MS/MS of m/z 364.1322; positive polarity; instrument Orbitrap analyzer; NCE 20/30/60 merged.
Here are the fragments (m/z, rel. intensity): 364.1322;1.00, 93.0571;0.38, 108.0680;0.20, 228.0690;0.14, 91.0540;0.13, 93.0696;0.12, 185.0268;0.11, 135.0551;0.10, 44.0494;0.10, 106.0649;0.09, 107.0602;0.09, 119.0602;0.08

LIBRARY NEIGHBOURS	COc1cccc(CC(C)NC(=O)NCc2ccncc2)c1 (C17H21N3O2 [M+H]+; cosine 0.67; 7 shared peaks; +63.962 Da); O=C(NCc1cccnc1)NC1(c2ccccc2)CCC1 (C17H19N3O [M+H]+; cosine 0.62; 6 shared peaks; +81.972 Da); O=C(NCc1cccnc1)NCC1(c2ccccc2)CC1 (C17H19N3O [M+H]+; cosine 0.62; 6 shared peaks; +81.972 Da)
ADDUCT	[M+H]+
NEUTRAL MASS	363.1253
CANDIDATE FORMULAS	C12H19ClF5N5 (0.0 ppm), C15H23F2N3OS2 (-0.4 ppm), C20H17F4NO (+0.8 ppm), C17H21N3O4S (-1.0 ppm), C10H24ClFN5O4P (+3.0 ppm); 48 CHNOPSFCl formulas within 5 ppm
FORMULA	C17H21N3O4S
FRAGMENTS	228.0690 C10H14NO3S+; 185.0268 C8H9O3S+; 135.0551 C7H7N2O+; 108.0680 C6H8N2+; 93.0696 C7H9+; 93.0571 C6H7N+; 91.0540 C7H7+; 44.0494 C2H6N+
RDBE	9
SMILES	COc1ccc(C)cc1S(=O)(=O)N(C)CC(=O)NCc1ccncc1
NAME	2-[[(2-methoxy-5-methylphenyl)sulfonyl](methyl)amino]-N-(4-pyridinylmethyl)acetamide
